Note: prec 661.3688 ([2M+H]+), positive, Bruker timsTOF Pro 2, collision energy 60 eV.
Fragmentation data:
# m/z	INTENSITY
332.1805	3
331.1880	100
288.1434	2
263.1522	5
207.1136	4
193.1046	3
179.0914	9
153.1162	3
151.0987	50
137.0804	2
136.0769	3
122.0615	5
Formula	C16H22N6O2
Fragments	331.1880 C16H23N6O2+, 207.1136 C11H15N2O2+, 179.0914 C8H11N4O+, 151.0987 C7H11N4+, 122.0615 C7H8NO+
Smiles	COc1ncccc1CCNC(=O)C1Cn2c(C)nnc2CN1C
